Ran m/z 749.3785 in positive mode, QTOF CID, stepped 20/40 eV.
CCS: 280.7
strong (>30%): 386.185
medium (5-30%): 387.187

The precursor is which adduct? [2M+Na]+. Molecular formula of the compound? C19H26FN3O3. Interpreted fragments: 386.185 C19H26FN3NaO3+.
